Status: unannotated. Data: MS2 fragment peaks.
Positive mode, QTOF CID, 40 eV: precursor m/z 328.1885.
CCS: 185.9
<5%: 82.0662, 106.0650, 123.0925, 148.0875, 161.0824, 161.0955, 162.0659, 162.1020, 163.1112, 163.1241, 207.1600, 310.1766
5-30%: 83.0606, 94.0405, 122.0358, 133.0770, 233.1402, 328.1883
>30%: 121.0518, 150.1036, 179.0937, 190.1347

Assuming [M+H]+, subtracting the adduct gives 328.1885 - 1.0073 = 327.1812 Da for the neutral.
The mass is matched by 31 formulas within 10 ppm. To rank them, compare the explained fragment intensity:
C13H22FN7O2 -2.1 ppm, 98%
C16H21N7O +1.4 ppm, 97%
C13H25N7OS -8.9 ppm, 97%
C14H26N5O2P -3.6 ppm, 91%
Tied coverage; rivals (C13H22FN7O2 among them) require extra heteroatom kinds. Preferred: C16H21N7O, +1.4 ppm, RDBE 10.
Peak-by-peak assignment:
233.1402 C12H17N4O+, loss of C4H5N3
190.1347 C11H16N3+, loss of C5H6N4O
179.0937 C8H11N4O+, loss of C8H11N3
150.1036 C8H12N3+, loss of C8H10N4O
122.0358 C5H4N3O+, loss of C11H18N4
121.0518 C5H5N4+, loss of C11H17N3O
94.0405 C4H4N3+, loss of C12H18N4O
Give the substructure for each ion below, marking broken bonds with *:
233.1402 *C(=O)NC(C)CNc1cc(C)nc(C2CC2)n1
190.1347 *C(C)CNc1cc(C)nc(C2CC2)n1
179.0937 *CC(C)NC(=O)c1nccnc1N
150.1036 *Nc1cc(C)nc(C2CC2)n1
Formula C16H21N7O - structure n1c(NCC(C)NC(=O)c2nccnc2N)cc(C)nc1C1CC1.
Positional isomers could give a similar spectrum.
